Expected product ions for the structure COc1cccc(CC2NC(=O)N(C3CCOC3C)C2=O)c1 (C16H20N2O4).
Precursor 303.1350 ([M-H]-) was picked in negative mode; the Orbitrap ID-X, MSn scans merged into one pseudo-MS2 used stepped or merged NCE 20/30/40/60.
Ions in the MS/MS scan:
41.9981 (65),
97.0041 (7),
182.0696 (100),
303.1352 (61)
